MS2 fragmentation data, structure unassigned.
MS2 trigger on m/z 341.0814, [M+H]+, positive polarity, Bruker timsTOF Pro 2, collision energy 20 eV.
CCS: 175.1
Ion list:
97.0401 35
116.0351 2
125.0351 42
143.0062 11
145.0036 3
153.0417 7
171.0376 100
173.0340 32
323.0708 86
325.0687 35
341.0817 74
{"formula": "C14H14ClFN4O3", "smiles": "CC(C)(NC(=O)Cn1cc(C(=O)O)nn1)c1cccc(Cl)c1F"}
